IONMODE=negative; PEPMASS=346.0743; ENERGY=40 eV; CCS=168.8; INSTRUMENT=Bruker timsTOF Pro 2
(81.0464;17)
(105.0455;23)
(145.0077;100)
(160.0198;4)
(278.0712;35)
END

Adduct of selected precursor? [M+Cl]-. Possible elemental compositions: C12H17N5O3S (-1.0 ppm), C10H19F5NO2P (-7.9 ppm), C8H18F4N3O3P (+8.7 ppm), C12H17F4N3S (-9.7 ppm); 42 CHNOPSFCl formulas within 10 ppm. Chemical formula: C12H17N5O3S. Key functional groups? methoxy, sulfonamide, pyrrolidine, imidazole, pyrazole. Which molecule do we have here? 4-{[(4R)-2-(1H-imidazol-2-yl)-4-methoxypyrrolidin-1-yl]sulfonyl}-1-methyl-1H-pyrazole. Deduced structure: c1cnc(C2CC(OC)CN2S(=O)(=O)c2cnn(C)c2)[nH]1.
